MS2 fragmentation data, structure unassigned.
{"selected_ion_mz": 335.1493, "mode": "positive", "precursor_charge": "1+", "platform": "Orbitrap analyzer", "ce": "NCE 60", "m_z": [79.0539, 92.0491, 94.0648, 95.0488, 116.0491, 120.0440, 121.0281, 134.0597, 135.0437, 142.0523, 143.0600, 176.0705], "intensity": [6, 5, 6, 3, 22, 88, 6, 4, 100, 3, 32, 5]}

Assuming [M+H]+, what neutral mass results? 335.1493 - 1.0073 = 334.1420 Da.
Against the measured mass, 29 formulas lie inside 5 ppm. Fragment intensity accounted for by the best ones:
C9H16F2N10O2 -1.7 ppm, 89%
C19H18N4O2 -2.8 ppm, 100%
C10H20FN8O2P -3.2 ppm, 89%
On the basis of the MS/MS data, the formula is C19H18N4O2 (-2.8 ppm; 13 rings and double bonds).
Here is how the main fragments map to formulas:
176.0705 C10H10NO2+, loss of C9H9N3
143.0600 C9H7N2+, loss of C10H12N2O2
120.0440 C7H6NO+, loss of C12H13N3O
116.0491 C8H6N+, loss of C11H13N3O2
94.0648 C6H8N+, loss of C13H11N3O2
92.0491 C6H6N+, loss of C13H13N3O2
79.0539 C6H7+, loss of C13H12N4O2
Identified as O=C(NN=Cc1c[nH]c2ccccc12)c1ccc(NC(=O)CC)cc1 (molecular formula C19H18N4O2).
